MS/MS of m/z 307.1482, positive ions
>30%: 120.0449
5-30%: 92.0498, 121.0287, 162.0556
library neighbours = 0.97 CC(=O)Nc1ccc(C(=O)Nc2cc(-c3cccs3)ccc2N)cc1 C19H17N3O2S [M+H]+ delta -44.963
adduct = [M+H]+
candidate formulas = C16H22N2O2S (+2.4 ppm), C21H19FO (-3.5 ppm), C18H23ClO2 (+7.4 ppm), C7H21F2N6O3P (+9.3 ppm); 32 CHNOPSFCl formulas within 10 ppm
formula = C16H22N2O2S
fragments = 162.0556 C9H8NO2+, 120.0449 C7H6NO+, 92.0498 C6H6N+
smiles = CSC1CCCCC1NC(=O)c1ccc(NC(C)=O)cc1
instrument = Bruker timsTOF Pro 2
collision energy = 40 eV
ccs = 176.3
